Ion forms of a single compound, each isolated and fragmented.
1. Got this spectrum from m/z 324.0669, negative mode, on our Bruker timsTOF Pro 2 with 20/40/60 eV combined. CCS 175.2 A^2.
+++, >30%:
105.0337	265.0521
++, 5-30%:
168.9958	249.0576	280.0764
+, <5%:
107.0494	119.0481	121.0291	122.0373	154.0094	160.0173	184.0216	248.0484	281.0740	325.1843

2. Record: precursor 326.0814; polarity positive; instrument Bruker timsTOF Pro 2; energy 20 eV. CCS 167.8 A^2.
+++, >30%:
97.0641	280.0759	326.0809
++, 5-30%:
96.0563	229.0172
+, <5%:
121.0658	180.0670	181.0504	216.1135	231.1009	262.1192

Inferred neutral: 325.0742 from 324.0669 as [M-H]-, 325.0741 from 326.0814 as [M+H]+
formula: C13H15N3O5S
fragments: from the [M+H]+ precursor, 280.0759 C12H14N3O3S+, 229.0172 C9H9O5S+, 96.0563 C4H6N3+
smiles: COc1ccc(CC(=O)O)cc1S(=O)(=O)Nc1cnn(C)c1
